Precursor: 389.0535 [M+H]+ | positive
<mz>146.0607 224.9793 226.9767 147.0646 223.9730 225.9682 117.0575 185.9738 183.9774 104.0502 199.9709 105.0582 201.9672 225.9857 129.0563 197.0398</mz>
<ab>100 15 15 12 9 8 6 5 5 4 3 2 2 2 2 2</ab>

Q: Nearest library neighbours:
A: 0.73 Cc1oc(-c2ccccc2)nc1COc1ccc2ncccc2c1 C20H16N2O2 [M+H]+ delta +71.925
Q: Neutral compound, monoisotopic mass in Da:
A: 388.0456
Q: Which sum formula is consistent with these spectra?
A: C15H21BrN2O3S
Q: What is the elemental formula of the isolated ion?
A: C15H22BrN2O3S+
Q: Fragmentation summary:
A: 224.9793 C9H8BrNO+, 146.0607 C9H8NO+, 117.0575 C8H7N+
Q: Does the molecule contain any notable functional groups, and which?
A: lactam, sulfonamide, benzene ring, aryl bromide
Q: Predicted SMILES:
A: CCC(CC)N(C)S(=O)(=O)c1cc2c(cc1Br)NC(=O)CC2
Q: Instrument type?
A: Bruker timsTOF Pro 2
Q: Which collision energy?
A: 60 eV
Q: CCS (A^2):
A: 187.2
